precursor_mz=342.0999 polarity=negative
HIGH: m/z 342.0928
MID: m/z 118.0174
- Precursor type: [M-H]-
- exact_mass_neutral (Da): 343.1069
- Which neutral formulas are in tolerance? C19H13N5O2 (+0.7 ppm), C13H19Cl2N7 (-2.1 ppm), C9H22N5O5PS (-2.2 ppm); 35 CHNOPSFCl formulas within 5 ppm
- Neutral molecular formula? C19H13N5O2
- Identify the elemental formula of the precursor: C19H12N5O2-
- What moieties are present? amide; benzene ring; pyridine; furan; imidazole
- What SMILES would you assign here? O=C(Nc1ccc2nc(-c3ccco3)[nH]c2c1)c1cccn2ccnc12
- Instrument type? Orbitrap ID-X
- CE: stepped or merged NCE 20/45/60
